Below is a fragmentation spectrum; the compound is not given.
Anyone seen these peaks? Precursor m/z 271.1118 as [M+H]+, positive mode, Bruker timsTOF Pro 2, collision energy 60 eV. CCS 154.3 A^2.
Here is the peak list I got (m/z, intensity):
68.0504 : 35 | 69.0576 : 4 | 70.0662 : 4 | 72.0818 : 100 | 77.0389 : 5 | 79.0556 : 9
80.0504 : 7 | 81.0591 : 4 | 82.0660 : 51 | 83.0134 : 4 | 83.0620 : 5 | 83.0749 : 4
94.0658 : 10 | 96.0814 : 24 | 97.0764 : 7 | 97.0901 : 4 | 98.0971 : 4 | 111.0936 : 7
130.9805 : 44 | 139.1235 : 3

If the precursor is [M+H]+, then M = 271.1118 - 1.0073 = 270.1045 Da.
Entry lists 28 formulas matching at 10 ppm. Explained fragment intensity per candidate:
C10H12F2N6O +1.7 ppm, 86%
C12H18N2O3S +2.6 ppm, 100%
C10H20F2N2S2 +3.4 ppm, 90%
C9H16F2N2O5 +6.6 ppm, 90%
Fragment-based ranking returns C12H18N2O3S; error = +2.6 ppm, RDBE = 5.
Reading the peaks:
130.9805 C4H3O3S+, loss of C8H16N2
96.0814 C6H10N+, loss of C6H9NO3S
82.0660 C5H8N+, loss of C7H11NO3S
72.0818 C4H10N+, loss of C8H9NO3S
68.0504 C4H6N+, loss of C8H13NO3S
Possible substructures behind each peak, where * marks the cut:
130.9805 *S(=O)(=O)c1ccoc1
72.0818 *CCN(C)C*
Our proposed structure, O=S(=O)(c1ccoc1)N1C2CCC1CN(C)CC2, matches the formula C12H18N2O3S.
